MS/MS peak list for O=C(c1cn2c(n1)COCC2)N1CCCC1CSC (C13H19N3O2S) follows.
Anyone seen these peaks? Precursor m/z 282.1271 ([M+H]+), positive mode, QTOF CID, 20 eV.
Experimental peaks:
282.128 100 C13H20N3O2S+
180.078 65 C8H10N3O2+
151.051 64 C7H7N2O2+
234.124 64 C12H16N3O2+
168.078 3 C7H10N3O2+
